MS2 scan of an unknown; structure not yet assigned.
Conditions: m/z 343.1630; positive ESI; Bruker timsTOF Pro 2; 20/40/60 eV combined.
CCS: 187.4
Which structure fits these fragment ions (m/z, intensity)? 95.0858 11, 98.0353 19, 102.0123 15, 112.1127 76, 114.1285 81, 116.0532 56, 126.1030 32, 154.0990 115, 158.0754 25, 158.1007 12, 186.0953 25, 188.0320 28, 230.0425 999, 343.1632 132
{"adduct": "[M+H]+", "formula": "C15H26N4OS2", "smiles": "CCC1CCCCN1C(=O)CSc1nnc(NCC(C)C)s1"}
